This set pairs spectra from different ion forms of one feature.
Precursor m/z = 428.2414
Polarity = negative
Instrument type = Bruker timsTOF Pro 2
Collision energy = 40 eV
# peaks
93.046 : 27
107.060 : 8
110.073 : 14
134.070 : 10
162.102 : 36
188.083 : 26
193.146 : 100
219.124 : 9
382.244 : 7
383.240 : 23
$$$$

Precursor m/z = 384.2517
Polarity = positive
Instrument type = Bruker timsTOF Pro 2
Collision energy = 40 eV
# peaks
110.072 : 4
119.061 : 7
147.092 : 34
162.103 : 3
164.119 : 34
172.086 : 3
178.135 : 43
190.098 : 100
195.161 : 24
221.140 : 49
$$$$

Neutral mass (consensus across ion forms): 383.2432 from 428.2414 as [M+HCOO]-, 383.2444 from 384.2517 as [M+H]+
FORMULA	C20H29N7O
FRAGMENTS	from the [M+HCOO]- precursor, 193.146 C10H17N4-; 188.083 C10H10N3O-; 110.073 C5H8N3-; 107.060 C6H7N2-; 93.046 C5H5N2-
SMILES	Cc1cc(N2CCCC(NC(=O)NC3CCN(c4ccccn4)C3)C2)n(C)n1
